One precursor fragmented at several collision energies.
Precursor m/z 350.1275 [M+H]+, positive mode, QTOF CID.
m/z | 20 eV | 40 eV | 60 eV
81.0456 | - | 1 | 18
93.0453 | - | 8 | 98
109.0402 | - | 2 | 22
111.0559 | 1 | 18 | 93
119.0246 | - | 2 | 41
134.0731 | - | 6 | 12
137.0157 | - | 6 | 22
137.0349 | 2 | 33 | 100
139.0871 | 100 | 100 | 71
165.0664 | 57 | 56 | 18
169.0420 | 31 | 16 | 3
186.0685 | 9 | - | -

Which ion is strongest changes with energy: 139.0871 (C7H11N2O+) at the low end, 137.0349 (C6H5N2O2+) at the high end.
Fragments	169.0420 C9H10ClO+, 165.0664 C8H9N2O2+, 139.0871 C7H11N2O+, 137.0349 C6H5N2O2+, 137.0157 C8H6Cl+, 119.0246 C6H3N2O+, 111.0559 C5H7N2O+, 109.0402 C5H5N2O+
Formula	C17H20ClN3O3
Smiles	CCn1cccc(NC(=O)NC(COC)c2ccc(Cl)cc2)c1=O
